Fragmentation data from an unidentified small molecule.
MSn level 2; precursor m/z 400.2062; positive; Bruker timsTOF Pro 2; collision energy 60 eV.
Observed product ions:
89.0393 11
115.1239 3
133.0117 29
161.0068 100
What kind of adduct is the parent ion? [M+H]+
Enter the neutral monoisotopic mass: 399.1980
Anyone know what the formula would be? C22H29N3O2S
Any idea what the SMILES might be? CCN1CCN(C(=O)CC2CCN(C(=O)c3csc4ccccc34)CC2)CC1
